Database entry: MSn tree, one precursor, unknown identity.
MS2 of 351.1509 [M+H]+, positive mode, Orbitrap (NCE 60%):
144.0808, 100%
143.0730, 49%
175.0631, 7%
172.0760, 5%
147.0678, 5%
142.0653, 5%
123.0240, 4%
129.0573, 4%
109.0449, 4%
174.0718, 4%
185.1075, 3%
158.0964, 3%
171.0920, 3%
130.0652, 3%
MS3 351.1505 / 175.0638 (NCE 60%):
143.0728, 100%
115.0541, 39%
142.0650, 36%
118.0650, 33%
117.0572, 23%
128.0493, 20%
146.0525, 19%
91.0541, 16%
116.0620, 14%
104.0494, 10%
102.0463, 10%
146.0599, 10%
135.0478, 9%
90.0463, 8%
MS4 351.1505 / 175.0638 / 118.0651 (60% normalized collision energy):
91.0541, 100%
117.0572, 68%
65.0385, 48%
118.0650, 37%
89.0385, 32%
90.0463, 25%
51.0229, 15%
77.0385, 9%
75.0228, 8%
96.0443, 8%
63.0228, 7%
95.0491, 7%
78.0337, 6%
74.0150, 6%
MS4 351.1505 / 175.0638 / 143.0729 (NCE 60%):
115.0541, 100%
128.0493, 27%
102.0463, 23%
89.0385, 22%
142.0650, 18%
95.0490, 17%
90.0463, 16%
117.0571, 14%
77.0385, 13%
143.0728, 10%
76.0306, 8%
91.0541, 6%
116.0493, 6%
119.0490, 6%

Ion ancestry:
C21H20FN2O2+, minus C11H11FN gives C10H9NO2+, minus O2 gives C10H9N+
Formula: C21H19FN2O2
Smiles: C(=O)(c1cc(C)nc2ccccc12)N1CCC(O)(c2ccc(F)cc2)C1
